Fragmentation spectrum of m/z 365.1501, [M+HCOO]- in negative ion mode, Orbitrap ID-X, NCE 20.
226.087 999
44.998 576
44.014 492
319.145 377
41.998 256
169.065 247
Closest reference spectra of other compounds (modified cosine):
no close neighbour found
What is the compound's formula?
C20H20N2O2
Annotate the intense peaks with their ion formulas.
319.145 C20H19N2O2-; 226.087 C14H12NO2-; 169.065 C12H9O-; 44.014 CH2NO-; 41.998 CNO-
Which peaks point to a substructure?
41.998 = cyanate
Identify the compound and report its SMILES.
O=C(NCCC(O)c1cccc2ccccc12)Nc1ccccc1
